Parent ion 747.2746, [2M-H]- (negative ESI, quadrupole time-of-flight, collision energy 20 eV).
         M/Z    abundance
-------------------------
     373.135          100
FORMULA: C18H22N4O3S
PRECURSOR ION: C36H43N8O6S2-
